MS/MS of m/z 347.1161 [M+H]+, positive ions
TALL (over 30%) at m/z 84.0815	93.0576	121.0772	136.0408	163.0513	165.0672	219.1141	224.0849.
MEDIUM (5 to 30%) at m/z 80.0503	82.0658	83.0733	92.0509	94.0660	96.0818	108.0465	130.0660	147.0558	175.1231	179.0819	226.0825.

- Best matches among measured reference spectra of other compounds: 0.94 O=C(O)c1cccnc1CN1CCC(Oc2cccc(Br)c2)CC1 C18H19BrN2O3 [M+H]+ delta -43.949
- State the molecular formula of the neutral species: C18H19ClN2O3
- What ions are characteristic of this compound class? 84.0815 = tetrahydropyridinium (piperidine type)
- Structural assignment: O=C(O)c1cccnc1CN1CCC(Oc2ccccc2Cl)CC1
- Instrument: Bruker timsTOF Pro 2
- Which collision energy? 40 eV
- Collision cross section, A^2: 180.0
